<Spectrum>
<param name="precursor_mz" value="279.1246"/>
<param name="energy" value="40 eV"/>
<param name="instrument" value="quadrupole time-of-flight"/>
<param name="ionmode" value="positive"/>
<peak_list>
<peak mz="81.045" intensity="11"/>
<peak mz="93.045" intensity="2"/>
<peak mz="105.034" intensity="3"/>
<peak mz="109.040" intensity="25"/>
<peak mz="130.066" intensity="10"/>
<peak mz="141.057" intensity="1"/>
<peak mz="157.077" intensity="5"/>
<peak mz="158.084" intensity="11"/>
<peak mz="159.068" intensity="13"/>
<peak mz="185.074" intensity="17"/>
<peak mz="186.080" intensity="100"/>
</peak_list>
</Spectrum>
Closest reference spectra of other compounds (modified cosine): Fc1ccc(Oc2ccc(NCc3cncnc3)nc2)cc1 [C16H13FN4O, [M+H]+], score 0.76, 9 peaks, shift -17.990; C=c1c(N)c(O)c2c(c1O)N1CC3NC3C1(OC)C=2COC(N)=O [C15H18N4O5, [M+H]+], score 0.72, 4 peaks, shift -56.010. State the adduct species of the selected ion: [M+H]+. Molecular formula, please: C16H14N4O. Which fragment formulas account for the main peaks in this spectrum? 186.080 C11H10N2O+, 158.084 C10H10N2+, 157.077 C10H9N2+, 109.040 C5H5N2O+, 81.045 C4H5N2+. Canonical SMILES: c1ccc(Oc2ccc(NCc3cncnc3)nc2)cc1.
